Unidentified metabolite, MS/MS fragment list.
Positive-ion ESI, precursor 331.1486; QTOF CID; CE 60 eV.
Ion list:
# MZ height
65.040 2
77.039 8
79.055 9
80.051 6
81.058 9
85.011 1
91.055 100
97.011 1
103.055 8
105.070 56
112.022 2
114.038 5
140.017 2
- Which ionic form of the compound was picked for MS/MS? [M+H]+
- Uncharged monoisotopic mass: 330.1402
- Composition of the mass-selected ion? C18H23N2O2S+
- Major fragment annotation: 114.038 C5H8NS+, 103.055 C8H7+, 91.055 C7H7+, 79.055 C6H7+, 77.039 C6H5+
- m/z 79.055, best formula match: C6H7+
- Precursor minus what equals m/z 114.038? C13H15NO2
- Are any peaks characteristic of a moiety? 91.055 = benzyl/tropylium, 77.039 = phenyl
- Formula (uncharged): C18H22N2O2S
- Index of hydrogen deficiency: 9
- Functional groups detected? amide; benzene ring; thiophene
- Resolved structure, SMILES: CCC(C)C(C(=O)Nc1cc(C(N)=O)sc1C)c1ccccc1
